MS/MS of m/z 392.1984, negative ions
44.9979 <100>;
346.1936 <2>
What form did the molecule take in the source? [M+HCOO]-
Elemental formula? C22H25N3O
Rings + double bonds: 12
Structure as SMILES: O=C(CCCc1ccccc1)NCCCn1ccnc1-c1ccccc1
Instrument: Orbitrap ID-X
CE: NCE 15%
